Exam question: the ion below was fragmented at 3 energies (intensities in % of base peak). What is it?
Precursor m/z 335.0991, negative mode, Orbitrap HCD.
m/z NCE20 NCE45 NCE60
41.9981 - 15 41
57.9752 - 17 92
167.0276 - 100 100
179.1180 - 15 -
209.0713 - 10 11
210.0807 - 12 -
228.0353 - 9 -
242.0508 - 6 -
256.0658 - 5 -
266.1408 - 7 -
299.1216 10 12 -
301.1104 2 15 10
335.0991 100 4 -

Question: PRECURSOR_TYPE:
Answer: [M-H]-
Question: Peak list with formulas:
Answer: 299.1216 C17H19N2OS-; 179.1180 C10H15N2O-; 41.9981 CNO-
Question: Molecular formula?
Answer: C17H21ClN2OS
Question: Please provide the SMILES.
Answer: CCCCCc1c(C)[nH]c(SCc2ccccc2Cl)nc1=O
